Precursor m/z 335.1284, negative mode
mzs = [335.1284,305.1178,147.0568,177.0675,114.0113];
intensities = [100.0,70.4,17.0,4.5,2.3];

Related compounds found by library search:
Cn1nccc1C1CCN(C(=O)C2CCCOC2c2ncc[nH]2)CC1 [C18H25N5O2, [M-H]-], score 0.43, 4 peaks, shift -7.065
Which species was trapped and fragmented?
[M-H]-
Mass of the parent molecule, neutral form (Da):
336.1353
Which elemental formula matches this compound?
C16H21ClN4O2
Which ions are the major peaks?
305.1178 C15H18ClN4O-; 177.0675 C9H9N2O2-; 147.0568 C8H7N2O-
Which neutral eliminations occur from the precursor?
CH2O (formaldehyde) to 305.1178
IHD?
8
Moieties:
amide; pyrazole; aryl chloride
Structure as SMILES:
CN(Cc1cc(Cl)cn1C)C(=O)C1CCCOC1c1ccn[nH]1
Instrument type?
Bruker timsTOF Pro 2
Which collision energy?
20 eV
Collision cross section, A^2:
186.5
